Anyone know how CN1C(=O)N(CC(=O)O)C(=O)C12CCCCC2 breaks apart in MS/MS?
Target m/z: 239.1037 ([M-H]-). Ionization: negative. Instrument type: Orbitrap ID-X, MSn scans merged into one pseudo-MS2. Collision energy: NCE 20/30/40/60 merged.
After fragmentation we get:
239.1029:100 195.1134:29 183.1135:4 181.0979:49 156.1025:2 138.0922:6 108.0817:5 106.0660:2 84.0088:32 41.9982:16
